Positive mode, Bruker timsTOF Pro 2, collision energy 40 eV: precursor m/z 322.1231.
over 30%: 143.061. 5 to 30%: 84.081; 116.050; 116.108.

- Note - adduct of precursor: [M+H]+
- Formula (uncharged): C15H19N3O3S
- Enter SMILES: COC1CCN(S(=O)(=O)Nc2cccc3cccnc23)CC1
